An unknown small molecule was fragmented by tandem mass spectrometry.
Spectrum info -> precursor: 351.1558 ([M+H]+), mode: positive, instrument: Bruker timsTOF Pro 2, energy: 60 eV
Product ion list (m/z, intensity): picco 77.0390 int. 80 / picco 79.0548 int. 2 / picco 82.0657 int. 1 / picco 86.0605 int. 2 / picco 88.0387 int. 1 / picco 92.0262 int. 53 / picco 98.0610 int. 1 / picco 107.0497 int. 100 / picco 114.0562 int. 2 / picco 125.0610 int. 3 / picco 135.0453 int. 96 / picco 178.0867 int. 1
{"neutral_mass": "350.1478", "precursor_ion": "C17H23N2O6+", "formula": "C17H22N2O6", "rdbe": "8", "groups": "carboxylic acid; amide; methoxy; benzene ring; morpholine", "smiles": "COc1cccc(C(=O)N2CCOC(CN(CC(=O)O)C(C)=O)C2)c1", "name": "2-(N-{[4-(3-methoxybenzoyl)morpholin-2-yl]methyl}acetamido)acetic acid"}
